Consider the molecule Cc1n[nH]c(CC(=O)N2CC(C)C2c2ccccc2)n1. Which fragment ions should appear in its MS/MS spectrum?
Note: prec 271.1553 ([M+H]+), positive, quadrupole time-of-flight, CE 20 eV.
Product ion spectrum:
# strong, over 30%
124.0513 [C5H6N3O+] / 131.0863 [C10H11+] / 153.0778 [C6H9N4O+]
# medium, 5 to 30%
96.0561 [C4H6N3+] / 271.1560 [C15H19N4O+]
# weak, up to 5%
91.0548 [C7H7+] / 141.0778 [C5H9N4O+] / 148.1128 [C10H14N+]
